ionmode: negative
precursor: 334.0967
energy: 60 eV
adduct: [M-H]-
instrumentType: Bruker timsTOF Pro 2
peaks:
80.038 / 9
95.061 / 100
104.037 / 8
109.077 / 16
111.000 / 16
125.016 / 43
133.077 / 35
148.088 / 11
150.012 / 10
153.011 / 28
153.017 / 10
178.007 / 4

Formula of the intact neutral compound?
C16H18ClN3O3
Identify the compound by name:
2-{N-[(4-chlorophenyl)methyl]-1-(3-ethyl-1-methyl-1H-pyrazol-5-yl)formamido}acetic acid
Deduced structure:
CCc1cc(C(=O)N(CC(=O)O)Cc2ccc(Cl)cc2)n(C)n1
